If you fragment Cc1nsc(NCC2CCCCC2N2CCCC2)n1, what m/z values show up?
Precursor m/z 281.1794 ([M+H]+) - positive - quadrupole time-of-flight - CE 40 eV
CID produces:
m/z 116.0280[100] = C3H6N3S+; 95.0859[75] = C7H11+; 128.0282[37] = C4H6N3S+; 75.0014[21]; 72.0811[21] = C4H10N+; 84.0810[19] = C5H10N+; 210.1062[17] = C10H16N3S+; 166.1594[15] = C11H20N+; 67.0545[12] = C5H7+; 74.0065[8]; 93.0703[7] = C7H9+; 87.0013[7] = C2H3N2S+; 70.0657[3] = C4H8N+; 89.0170[2]
CCS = 161.3
